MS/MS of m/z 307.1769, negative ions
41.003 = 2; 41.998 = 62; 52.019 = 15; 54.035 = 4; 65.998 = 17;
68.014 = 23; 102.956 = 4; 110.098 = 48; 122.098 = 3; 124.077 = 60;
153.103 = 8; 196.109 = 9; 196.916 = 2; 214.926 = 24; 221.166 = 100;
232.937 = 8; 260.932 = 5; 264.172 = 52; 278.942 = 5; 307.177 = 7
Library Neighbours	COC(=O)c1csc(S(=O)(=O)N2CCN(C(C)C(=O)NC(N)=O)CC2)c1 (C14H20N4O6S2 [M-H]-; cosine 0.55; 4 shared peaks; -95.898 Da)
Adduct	[M-H]-
Formula	C15H24N4O3
Fragments	196.109 C9H14N3O2-, 153.103 C8H13N2O-, 124.077 C7H10NO-, 68.014 C3H2NO-, 65.998 C3NO-, 54.035 C3H4N-, 52.019 C3H2N-, 41.998 CNO-
Smiles	CC(C)(C)n1cc(CNC(=O)NCC2CCC2)c(=O)[nH]c1=O
Instrument	Orbitrap ID-X, MSn scans merged into one pseudo-MS2
Collision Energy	stepped or merged NCE 15/20/40/60
